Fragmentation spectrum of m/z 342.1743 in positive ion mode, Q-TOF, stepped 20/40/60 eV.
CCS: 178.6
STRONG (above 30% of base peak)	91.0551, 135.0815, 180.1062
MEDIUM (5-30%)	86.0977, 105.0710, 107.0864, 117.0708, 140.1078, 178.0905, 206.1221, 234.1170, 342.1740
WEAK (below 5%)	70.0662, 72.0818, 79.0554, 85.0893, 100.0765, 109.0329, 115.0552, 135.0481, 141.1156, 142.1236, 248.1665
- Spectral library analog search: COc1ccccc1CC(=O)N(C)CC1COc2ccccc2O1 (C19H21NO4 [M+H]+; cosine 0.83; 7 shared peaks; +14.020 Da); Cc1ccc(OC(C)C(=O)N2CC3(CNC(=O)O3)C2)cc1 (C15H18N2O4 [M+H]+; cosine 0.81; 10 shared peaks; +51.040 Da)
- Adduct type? [M+H]+
- Predicted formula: C17H27NO4S
- Interpreted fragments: 234.1170 C10H20NO3S+, 206.1221 C9H20NO2S+, 180.1062 C7H18NO2S+, 178.0905 C7H16NO2S+, 135.0815 C9H11O+, 107.0864 C8H11+, 91.0551 C7H7+, 86.0977 C5H12N+
- Inferred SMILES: CCN(C(=O)C(C)Oc1ccc(C)cc1)C(C)CS(=O)(=O)CC
- Identified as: N-[1-(ethanesulfonyl)propan-2-yl]-N-ethyl-2-(4-methylphenoxy)propanamide
